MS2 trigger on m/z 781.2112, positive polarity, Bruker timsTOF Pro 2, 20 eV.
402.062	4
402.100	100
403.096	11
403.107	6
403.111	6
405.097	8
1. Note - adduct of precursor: [2M+Na]+
2. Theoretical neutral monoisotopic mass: 379.1103
3. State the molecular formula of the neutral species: C19H17N5O2S
